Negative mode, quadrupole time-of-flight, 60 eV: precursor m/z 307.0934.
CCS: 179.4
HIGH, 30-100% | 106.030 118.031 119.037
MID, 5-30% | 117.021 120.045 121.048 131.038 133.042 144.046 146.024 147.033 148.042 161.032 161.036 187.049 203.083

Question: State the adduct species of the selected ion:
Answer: [M-H]-
Question: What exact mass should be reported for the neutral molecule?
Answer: 308.1008
Question: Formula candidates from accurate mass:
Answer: C14H16N2O6 (-0.5 ppm), C8H17FN8S2 (+1.7 ppm), C9H16F4N2O5 (+3.7 ppm); 56 CHNOPSFCl formulas within 10 ppm
Question: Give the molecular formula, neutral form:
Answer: C14H16N2O6
Question: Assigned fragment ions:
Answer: 203.083 C11H11N2O2-; 118.031 C7H4NO-; 106.030 C6H4NO-
Question: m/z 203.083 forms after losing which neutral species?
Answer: C3H4O4
Question: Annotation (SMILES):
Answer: COCCN(CC(=O)O)C(=O)c1ccc2c(c1)NC(=O)CO2
